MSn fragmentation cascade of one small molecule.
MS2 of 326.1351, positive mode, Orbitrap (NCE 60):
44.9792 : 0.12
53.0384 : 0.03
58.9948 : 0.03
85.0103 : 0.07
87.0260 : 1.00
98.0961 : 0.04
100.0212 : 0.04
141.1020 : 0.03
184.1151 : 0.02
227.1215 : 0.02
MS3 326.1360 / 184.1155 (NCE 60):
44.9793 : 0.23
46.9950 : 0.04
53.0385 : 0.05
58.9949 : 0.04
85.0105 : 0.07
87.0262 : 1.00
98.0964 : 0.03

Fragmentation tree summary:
C15H24N3OS2+, minus C5H6N2OS gives C10H18NS+
Which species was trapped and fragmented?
[M+H]+
What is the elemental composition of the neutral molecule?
C15H23N3OS2
Which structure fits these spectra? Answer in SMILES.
O=C(NCC1CCN(C2CCSC2)CC1)Nc1cccs1
